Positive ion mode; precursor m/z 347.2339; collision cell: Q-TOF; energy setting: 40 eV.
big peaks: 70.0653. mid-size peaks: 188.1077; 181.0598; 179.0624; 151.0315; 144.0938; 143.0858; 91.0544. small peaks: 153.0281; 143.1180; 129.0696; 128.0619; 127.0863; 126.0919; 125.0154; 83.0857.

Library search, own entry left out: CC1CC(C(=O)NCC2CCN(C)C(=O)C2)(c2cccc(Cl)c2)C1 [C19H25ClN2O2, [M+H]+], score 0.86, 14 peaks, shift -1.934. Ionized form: [M+H]+. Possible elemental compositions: C20H30N2O3 (+2.8 ppm), C17H34N2O3S (-6.9 ppm), C15H28F2N6O (-7.6 ppm), C17H32ClFN4 (-9.6 ppm); 20 CHNOPSFCl formulas within 10 ppm. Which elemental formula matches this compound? C20H30N2O3. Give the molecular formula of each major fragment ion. 188.1077 C12H14NO+; 126.0919 C7H12NO+; 91.0544 C7H7+; 70.0653 C4H8N+. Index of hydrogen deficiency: 7. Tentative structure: COC(CNC(=O)C1CCCN1C(=O)Cc1ccccc1)C(C)(C)C.
